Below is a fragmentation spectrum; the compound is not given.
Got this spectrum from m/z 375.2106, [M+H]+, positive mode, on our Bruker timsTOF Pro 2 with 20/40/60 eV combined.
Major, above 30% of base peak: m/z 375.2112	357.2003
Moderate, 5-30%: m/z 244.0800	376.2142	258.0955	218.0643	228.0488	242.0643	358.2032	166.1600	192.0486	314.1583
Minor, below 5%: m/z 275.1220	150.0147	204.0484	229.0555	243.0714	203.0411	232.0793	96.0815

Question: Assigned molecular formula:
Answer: C21H30N2O2S
Question: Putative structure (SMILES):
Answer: CCC(O)(CC)CN1CCC(c2nc(-c3ccccc3OC)cs2)CC1
